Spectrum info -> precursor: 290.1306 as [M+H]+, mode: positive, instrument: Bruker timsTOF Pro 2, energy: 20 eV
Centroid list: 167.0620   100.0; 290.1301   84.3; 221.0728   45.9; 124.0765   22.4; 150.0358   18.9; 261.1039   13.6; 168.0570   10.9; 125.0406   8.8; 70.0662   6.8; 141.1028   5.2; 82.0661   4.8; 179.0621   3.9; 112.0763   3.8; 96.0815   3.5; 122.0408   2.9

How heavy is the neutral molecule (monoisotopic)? 289.1227
Parent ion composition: C15H17FN3O2+
What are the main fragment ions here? 261.1039 C14H14FN2O2+, 221.0728 C11H10FN2O2+, 167.0620 C8H8FN2O+, 125.0406 C7H6FO+, 70.0662 C4H8N+
Which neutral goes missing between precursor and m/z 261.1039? CH3N
Predicted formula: C15H16FN3O2
Library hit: 1-{3-[(4-fluorophenoxy)methyl]-1,2,4-oxadiazol-5-yl}-5-azaspiro[2.4]heptane
Give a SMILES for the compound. Fc1ccc(OCc2noc(C3CC34CCNC4)n2)cc1
